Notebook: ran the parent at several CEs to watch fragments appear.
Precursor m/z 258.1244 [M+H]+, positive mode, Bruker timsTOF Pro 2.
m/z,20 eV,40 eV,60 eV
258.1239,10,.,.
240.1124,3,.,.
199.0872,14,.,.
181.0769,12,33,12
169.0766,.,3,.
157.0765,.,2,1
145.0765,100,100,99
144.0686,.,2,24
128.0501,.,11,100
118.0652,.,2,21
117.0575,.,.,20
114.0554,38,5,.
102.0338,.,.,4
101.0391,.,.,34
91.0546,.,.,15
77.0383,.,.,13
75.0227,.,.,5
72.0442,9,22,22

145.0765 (C9H9N2+) rules the low-energy spectrum, and 128.0501 (C9H6N+) rules the high-energy one.
Question: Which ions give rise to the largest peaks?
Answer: 199.0872 C12H11N2O+; 181.0769 C12H9N2+; 145.0765 C9H9N2+; 144.0686 C9H8N2+; 128.0501 C9H6N+; 114.0554 C5H8NO2+; 77.0383 C6H5+; 72.0442 C3H6NO+
Question: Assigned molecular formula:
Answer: C14H15N3O2
Question: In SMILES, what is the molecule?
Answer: CC(=O)NCCC(=O)Nc1cccc2cccnc12
